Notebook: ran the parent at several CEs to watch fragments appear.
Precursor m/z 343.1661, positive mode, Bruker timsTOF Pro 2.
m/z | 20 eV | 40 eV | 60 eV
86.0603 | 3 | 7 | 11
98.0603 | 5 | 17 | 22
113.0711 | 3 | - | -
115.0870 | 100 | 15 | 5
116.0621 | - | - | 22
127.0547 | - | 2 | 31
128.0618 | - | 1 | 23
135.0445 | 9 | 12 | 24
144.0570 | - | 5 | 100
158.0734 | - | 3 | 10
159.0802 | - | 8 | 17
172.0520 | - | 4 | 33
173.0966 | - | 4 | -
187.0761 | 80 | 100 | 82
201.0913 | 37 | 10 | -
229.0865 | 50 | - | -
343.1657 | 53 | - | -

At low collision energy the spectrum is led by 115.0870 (C5H11N2O+); at high energy, 144.0570 (C10H8O+) takes over.
Q: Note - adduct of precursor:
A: [M+H]+
Q: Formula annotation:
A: C19H22N2O4
Q: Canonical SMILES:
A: c1cc(OC)ccc1-c1ccc(CCC(=O)N2CCC(C(N)=O)C2)o1
